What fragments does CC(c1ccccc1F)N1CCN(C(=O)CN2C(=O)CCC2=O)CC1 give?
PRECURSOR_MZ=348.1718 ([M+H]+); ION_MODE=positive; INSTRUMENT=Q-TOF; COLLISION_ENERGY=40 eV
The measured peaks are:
tall (above 30% of base peak): [123.061 [C8H8F+] / 103.055 [C8H7+]]
medium (5-30%): [87.092 [C4H11N2+] / 112.040 [C5H6NO2+] / 226.119 [C10H16N3O3+] / 183.077 [C8H11N2O3+] / 77.039 [C6H5+] / 84.045 [C4H6NO+]]
